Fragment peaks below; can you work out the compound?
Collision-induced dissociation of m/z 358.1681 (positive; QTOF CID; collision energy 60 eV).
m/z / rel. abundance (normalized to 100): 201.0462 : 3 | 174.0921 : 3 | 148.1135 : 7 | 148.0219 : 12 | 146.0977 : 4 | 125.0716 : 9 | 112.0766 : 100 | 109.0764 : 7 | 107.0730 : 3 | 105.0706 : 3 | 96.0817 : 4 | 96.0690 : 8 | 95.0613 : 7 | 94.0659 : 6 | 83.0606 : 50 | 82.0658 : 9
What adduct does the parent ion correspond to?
[M+H]+
Elemental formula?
C18H20FN5O2
Any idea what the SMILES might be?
CN1CCOC(CNC(=O)c2ccc(F)c(C#N)c2)C1c1cncn1C
Name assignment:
3-cyano-4-fluoro-N-{[(2S,3S)-4-methyl-3-(1-methyl-1H-imidazol-5-yl)morpholin-2-yl]methyl}benzamide
